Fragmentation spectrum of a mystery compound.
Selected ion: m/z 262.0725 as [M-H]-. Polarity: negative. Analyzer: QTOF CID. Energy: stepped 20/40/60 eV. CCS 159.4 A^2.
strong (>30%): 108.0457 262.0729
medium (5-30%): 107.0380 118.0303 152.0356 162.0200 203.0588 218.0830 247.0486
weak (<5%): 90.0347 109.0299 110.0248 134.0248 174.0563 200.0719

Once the [M-H]- adduct is accounted for, M = 262.0725 + 1.0073 = 263.0798 Da.
Against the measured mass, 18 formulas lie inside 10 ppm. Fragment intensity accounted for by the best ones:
C13H13NO5 +1.5 ppm, 100%
C11H15F2NO2S +2.4 ppm, 97%
C7H14N5O4P +5.5 ppm, 90%
The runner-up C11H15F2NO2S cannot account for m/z 200.0719, which C13H13NO5 explains as C12H10NO2-.
C13H13NO5 was retained as the molecular formula: +1.5 ppm, RDBE 8, best fragment agreement.
Taking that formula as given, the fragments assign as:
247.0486 C12H9NO5-, loss of a methyl radical (CH3)
218.0830 C12H12NO3-, loss of carbon dioxide (CO2)
203.0588 C11H9NO3-, loss of C2H3O2
162.0200 C8H4NO3-, loss of C5H8O2
152.0356 C7H6NO3-, loss of C6H6O2
118.0303 C7H4NO-, loss of C6H8O4
110.0248 C5H4NO2-, loss of C8H8O3
108.0457 C6H6NO-, loss of C7H6O4
107.0380 C6H5NO-, loss of C7H7O4
Parts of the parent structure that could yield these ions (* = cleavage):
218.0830 *c1ccc(N2C(=O)CC(C)(C)C2=O)cc1O
152.0356 *N(*)c1ccc(C(=O)O)c(O)c1
Annotation: CC1(C)CC(=O)N(c2ccc(C(=O)O)c(O)c2)C1=O, C13H13NO5
